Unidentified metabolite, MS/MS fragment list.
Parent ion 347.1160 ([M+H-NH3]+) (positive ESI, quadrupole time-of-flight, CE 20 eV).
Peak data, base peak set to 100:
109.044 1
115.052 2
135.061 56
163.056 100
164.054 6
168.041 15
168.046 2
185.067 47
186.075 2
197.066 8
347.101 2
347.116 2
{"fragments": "197.066 C7H9N4O3+; 185.067 C6H9N4O3+; 163.056 C10H8FO+; 135.061 C9H8F+", "formula": "C16H18FN5O4", "rdbe": "10", "smiles": "CCc1[nH]nc(C(=O)NCC(Cc2ccc(F)cc2)C(N)=O)c1[N+](=O)[O-]"}
